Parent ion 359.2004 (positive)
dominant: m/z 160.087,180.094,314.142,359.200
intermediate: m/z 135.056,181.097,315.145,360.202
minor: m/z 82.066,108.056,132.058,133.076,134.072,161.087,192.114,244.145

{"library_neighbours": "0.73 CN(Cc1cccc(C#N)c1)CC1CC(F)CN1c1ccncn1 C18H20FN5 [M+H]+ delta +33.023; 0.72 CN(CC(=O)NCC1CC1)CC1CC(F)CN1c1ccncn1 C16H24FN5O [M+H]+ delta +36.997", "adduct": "[M+H]+", "formula": "C18H23FN6O", "precursor_ion": "C18H24FN6O+", "fragments": "314.142 C16H17FN5O+; 180.094 C9H11FN3+; 160.087 C9H10N3+", "groups": "amide; pyridine; pyrrolidine; pyrimidine", "smiles": "CN(C)C(=O)c1ccc(N(C)CC2CC(F)CN2c2ccncn2)nc1", "instrument": "Bruker timsTOF Pro 2", "collision_energy": "stepped 20/40/60 eV", "ccs": "176.3"}
